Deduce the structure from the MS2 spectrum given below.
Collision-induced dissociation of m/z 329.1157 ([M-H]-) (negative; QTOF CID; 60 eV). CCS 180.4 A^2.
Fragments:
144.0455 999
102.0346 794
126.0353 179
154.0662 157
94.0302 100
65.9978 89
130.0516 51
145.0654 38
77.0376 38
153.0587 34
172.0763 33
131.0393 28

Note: [M-H]- assumed; M = 329.1157 + 1.0073 = 330.1230 Da.
The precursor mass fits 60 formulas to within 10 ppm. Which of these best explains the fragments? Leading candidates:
C10H18N8O3S +2.2 ppm, 100%
C15H15FN6O2 -3.3 ppm, 100%
C17H18N2O5 +4.3 ppm, 100%
C16H19N4O2P -4.8 ppm, 100%
Candidate C17H18N2O5 preferred (+4.3 ppm, RDBE 10); candidates such as C10H18N8O3S achieve the same coverage only with more heteroatom kinds.
My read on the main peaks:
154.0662 C11H8N-, loss of C6H9NO5
144.0455 C9H6NO-, loss of C8H11NO4
126.0353 C9H4N-, loss of C8H13NO5
94.0302 C5H4NO-, loss of C12H13NO4
65.9978 C3NO-, loss of C14H17NO4
Q: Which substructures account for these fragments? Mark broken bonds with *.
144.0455 *c1ncc(-c2ccccc2)o1
94.0302 *CCc1ncc(*)o1
65.9978 *c1cnc(*)o1
In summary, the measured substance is O=C(O)C1COCCN1C(=O)CCc1ncc(-c2ccccc2)o1, of composition C17H18N2O5.
Stereochemistry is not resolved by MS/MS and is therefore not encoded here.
